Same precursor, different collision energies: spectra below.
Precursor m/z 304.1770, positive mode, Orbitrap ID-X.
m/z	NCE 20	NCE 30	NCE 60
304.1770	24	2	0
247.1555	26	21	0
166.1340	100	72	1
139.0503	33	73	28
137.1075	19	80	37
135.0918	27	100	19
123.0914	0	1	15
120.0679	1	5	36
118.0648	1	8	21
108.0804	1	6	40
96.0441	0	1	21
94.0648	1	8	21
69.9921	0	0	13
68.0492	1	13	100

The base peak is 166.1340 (C9H16N3+) when the collision energy is low and 68.0492 (C4H6N+) when it is high.
Question: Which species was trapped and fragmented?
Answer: [M+H]+
Question: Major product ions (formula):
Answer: 166.1340 C9H16N3+; 139.0503 C6H7N2O2+; 137.1075 C8H13N2+; 135.0918 C8H11N2+; 123.0914 C7H11N2+; 120.0679 C7H8N2+; 118.0648 C8H8N+; 96.0441 C5H6NO+
Question: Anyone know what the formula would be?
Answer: C15H21N5O2
Question: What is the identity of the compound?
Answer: 3-(4,5-dimethyl-1,3-oxazol-2-yl)-1-methyl-1-{[2-(propan-2-yl)pyrimidin-5-yl]methyl}urea
Question: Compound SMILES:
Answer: C(=O)(Nc1nc(C)c(C)o1)N(C)Cc1cnc(C(C)C)nc1
